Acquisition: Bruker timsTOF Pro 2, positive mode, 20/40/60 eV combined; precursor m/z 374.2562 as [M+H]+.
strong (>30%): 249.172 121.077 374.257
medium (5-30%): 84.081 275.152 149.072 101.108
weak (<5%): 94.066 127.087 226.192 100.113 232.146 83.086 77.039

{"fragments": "249.172 C13H21N4O+; 121.077 C7H9N2+; 84.081 C5H10N+", "diagnostic_ions": "84.081 = tetrahydropyridinium (piperidine type)", "formula": "C20H31N5O2", "rdbe": "8", "smiles": "O=C(NC1CCCCC1)NC1CCN(C(=O)C2CCc3[nH]ncc3C2)CC1", "name": "3-cyclohexyl-1-[1-(4,5,6,7-tetrahydro-1H-indazole-5-carbonyl)piperidin-4-yl]urea"}
